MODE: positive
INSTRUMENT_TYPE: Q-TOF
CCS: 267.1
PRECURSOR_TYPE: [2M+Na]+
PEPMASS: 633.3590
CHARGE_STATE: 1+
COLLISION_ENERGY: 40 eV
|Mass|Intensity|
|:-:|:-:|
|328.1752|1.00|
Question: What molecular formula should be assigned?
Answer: C15H23N5O2
Question: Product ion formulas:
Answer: 328.1752 C15H23N5NaO2+
